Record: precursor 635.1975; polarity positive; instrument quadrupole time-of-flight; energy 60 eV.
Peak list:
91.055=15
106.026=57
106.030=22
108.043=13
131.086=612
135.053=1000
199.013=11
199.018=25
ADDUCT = [2M+Na]+
FORMULA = C15H18N2O3S
PRECURSOR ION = C30H36N4NaO6S2+
SMILES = CCc1nc(CS(=O)(=O)C2CCCc3ccccc32)no1
